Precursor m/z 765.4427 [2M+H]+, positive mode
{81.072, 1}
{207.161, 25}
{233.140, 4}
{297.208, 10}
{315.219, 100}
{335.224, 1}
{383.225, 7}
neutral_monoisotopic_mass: 382.2180
Formula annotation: C19H28F2N4O2
Identify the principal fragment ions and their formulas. 297.208 C18H25N4+, 233.140 C12H17N4O+, 207.161 C11H19N4+
Compound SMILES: O=C(C1CCC(OC(F)F)CC1)N1CCC(c2nnc3n2CCCC3)CC1
Instrument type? Bruker timsTOF Pro 2
Which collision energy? 60 eV
CCS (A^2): 272.2
